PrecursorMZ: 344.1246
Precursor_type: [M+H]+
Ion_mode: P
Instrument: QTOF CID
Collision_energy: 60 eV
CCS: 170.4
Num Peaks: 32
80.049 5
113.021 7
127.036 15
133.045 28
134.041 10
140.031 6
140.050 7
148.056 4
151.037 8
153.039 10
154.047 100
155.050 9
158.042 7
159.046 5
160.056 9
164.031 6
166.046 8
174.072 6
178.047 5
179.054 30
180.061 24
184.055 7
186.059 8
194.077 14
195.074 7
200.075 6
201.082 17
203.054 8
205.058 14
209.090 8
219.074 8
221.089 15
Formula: C15H19F2N3O2S
Smiles: Cc1nn(-c2ccc(F)cc2F)c(C)c1CNCCS(C)(=O)=O
